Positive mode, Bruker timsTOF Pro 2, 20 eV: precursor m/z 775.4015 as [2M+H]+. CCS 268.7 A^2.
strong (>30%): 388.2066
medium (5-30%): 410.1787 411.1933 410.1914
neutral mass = 387.1980
formula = C21H29N3O2S
